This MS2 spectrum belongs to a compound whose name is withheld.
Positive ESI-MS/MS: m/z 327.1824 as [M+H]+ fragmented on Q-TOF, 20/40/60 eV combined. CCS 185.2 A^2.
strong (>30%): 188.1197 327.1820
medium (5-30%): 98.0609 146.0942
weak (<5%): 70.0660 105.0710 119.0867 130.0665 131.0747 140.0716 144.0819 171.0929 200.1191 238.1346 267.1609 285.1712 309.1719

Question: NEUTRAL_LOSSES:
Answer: H2O (water) to 309.1719
Question: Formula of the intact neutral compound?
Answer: C18H22N4O2
Question: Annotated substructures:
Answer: amide; benzene ring; pyrrolidine; pyrazole
Question: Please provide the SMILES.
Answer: CC(=O)N1CCC(C(=O)Nc2cc(-c3cc(C)cc(C)c3)n[nH]2)C1
